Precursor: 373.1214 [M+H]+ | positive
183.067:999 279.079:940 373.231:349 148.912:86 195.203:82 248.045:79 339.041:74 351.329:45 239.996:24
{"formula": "C19H20N2O4S", "precursor_ion": "C19H21N2O4S+", "smiles": "n1cccc(CNC(C)c2ccoc2)c1Oc1cccc(S(C)(=O)=O)c1", "instrument": "Bruker timsTOF Pro 2", "collision_energy": "20 eV", "ccs": "199.7"}
